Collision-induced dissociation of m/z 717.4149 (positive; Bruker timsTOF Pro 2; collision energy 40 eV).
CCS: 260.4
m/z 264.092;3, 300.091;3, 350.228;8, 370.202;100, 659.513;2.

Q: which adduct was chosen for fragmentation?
[2M+Na]+
Enter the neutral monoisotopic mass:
347.2121
Give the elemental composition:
C18H26FN5O
What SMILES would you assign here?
CCc1noc(C)c1CN(C)CC1CC(F)CN1Cc1cncnc1
